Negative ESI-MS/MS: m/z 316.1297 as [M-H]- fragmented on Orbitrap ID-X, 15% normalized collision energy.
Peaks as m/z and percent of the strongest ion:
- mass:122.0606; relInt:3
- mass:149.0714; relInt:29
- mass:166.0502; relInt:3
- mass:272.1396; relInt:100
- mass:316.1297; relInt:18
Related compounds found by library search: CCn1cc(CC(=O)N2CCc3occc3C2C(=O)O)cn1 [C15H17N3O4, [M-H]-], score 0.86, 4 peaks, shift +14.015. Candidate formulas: C16H19N3O4 (-1.8 ppm), C11H19F4N3O3 (+2.3 ppm), C17H20FN3S (+2.5 ppm), C9H16FN9O3 (+3.0 ppm), C9H25ClN5O3P (-4.3 ppm); 19 CHNOPSFCl formulas within 5 ppm. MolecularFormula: C16H19N3O4. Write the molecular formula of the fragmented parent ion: C16H18N3O4-. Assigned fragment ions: 272.1396 C15H18N3O2-, 149.0714 C8H9N2O-, 122.0606 C7H8NO-. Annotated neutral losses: CO2 (carbon dioxide) to 272.1396. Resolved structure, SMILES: Cc1nn(C)cc1CCC(=O)N1CCc2occc2C1C(=O)O.
